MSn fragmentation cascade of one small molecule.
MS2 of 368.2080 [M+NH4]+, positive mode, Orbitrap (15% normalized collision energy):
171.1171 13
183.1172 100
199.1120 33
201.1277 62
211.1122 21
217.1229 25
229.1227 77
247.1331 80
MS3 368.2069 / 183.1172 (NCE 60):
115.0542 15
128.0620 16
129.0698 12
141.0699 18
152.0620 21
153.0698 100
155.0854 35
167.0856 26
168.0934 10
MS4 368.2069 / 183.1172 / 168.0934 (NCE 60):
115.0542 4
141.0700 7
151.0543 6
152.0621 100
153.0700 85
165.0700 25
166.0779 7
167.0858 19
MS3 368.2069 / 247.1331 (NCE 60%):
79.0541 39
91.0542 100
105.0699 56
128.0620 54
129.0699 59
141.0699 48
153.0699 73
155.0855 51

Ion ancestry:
C19H30NO6+, minus C5H15NO6 gives C14H15+, minus CH3 gives C13H12+
C19H30NO6+, minus C4H11NO3 gives C15H19O3+
1. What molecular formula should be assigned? C19H26O6
2. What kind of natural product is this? Terpenoids / Sesquiterpenoids / Germacrane sesquiterpenoids
3. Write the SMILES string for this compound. C=C(C)C(=O)OC1CC(CO)CCCC(CO)=CC2OC(=O)C(=C)C21
4. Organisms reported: Sigesbeckia orientalis, Parkinsonia aculeata
